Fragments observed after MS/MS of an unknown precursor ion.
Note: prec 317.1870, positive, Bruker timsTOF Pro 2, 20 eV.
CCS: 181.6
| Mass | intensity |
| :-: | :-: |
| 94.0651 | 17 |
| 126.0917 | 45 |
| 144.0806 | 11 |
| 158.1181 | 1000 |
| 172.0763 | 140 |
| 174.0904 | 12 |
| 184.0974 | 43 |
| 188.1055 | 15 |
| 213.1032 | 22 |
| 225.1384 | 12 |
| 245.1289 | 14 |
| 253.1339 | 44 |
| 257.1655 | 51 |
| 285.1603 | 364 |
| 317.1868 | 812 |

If [M+H]+ is correct, the neutral compound is 317.1870 - 1.0073 = 316.1797 Da.
There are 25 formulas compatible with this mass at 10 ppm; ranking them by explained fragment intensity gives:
C18H24N2O3 +3.3 ppm, 95%
C9H26FN6O3P +2.9 ppm, 91%
C12H25N6O2P +6.5 ppm, 87%
C8H22F2N8O3 +4.5 ppm, 83%
C11H21FN8O2 +8.1 ppm, 68%
Result: C18H24N2O3 explains the most MS/MS signal at +3.3 ppm, RDBE 8.
Annotated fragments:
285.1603 C17H21N2O2+, loss of methanol (CH4O)
257.1655 C16H21N2O+, loss of C2H4O2
172.0763 C11H10NO+, loss of C7H15NO2
158.1181 C8H16NO2+, loss of C10H9NO
126.0917 C7H12NO+, loss of C11H13NO2
Substructures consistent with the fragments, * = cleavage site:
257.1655 *CC1CC(*)CN1Cc1cc(-c2ccc(C)cc2)no1
172.0763 *Cc1cc(-c2ccc(C)cc2)no1
158.1181 *CN1CC(OC)CC1COC
It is 5-{[(2S,4S)-4-methoxy-2-(methoxymethyl)pyrrolidin-1-yl]methyl}-3-(4-methylphenyl)-1,2-oxazole, C18H24N2O3; SMILES string COCC1CC(OC)CN1Cc1cc(-c2ccc(C)cc2)no1.
